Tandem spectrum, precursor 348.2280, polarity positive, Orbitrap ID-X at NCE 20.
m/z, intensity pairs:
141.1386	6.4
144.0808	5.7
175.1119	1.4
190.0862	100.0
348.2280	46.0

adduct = [M+H]+
formula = C19H29N3O3
groups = amide, alcohol, tertiary amine, aniline nitrogen, benzene ring, piperazine, morpholine
smiles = CC(C)(O)CN1CCN(C(=O)c2ccccc2N2CCOCC2)CC1
